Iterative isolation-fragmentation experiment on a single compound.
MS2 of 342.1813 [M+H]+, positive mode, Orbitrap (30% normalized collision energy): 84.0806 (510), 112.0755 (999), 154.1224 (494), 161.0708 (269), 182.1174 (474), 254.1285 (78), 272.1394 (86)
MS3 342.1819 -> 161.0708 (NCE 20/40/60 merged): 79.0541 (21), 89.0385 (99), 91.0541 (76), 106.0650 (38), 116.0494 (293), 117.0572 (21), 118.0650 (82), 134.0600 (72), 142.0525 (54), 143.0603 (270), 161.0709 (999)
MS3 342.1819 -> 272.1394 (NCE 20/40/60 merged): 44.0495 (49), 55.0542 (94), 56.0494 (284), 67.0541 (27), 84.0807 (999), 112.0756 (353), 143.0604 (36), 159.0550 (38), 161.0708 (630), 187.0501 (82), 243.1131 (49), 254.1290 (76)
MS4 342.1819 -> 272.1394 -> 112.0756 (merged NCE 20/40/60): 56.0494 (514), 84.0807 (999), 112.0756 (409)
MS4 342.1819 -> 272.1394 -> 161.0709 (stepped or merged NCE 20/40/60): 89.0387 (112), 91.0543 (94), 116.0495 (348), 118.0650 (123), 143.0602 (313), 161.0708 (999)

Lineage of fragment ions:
C19H24N3O3+ -(C10H15NO2)-> C9H9N2O+
C19H24N3O3+ -(C4H6O)-> C15H18N3O2+ -(C9H8N2O)-> C6H10NO+
C19H24N3O3+ -(C4H6O)-> C15H18N3O2+ -(C6H9NO)-> C9H9N2O+
1. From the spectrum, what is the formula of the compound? C19H23N3O3
2. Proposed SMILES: CCCC(=O)N1CCCC(C(=O)Nc2cccc3c(=O)[nH]ccc23)C1
